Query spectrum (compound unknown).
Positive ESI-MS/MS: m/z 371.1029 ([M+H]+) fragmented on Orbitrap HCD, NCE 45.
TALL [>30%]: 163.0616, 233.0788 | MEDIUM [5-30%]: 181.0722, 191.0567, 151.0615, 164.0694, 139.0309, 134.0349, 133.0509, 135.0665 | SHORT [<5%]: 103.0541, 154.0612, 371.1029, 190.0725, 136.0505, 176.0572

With [M+H]+ as the ion type, we get M = 371.1029 - 1.0073 = 370.0956.
Of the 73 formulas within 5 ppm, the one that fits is C17H15ClN6O2 (+3.0 ppm, RDBE 13).
Proposed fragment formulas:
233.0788 C9H9N6O2+, loss of C8H7Cl
163.0616 C7H7N4O+, loss of C10H9ClN2O
151.0615 C6H7N4O+, loss of C11H9ClN2O
139.0309 C8H8Cl+, loss of C9H8N6O2
135.0665 C6H7N4+, loss of C11H9ClN2O2
134.0349 C6H4N3O+, loss of C11H12ClN3O
133.0509 C6H5N4+, loss of C11H11ClN2O2
103.0541 C8H7+, loss of C9H9ClN6O2
Structural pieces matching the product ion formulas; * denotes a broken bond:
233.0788 *c1noc(Cn2cnc3ncn(C)c3c2=O)n1
163.0616 *Cn1cnc2ncn(C)c2c1=O
151.0615 *n1cnc2ncn(C)c2c1=O
139.0309 *CCc1ccc(Cl)cc1
Taken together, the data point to Cn1cnc2ncn(Cc3nc(CCc4ccc(Cl)cc4)no3)c(=O)c21 (C17H15ClN6O2).
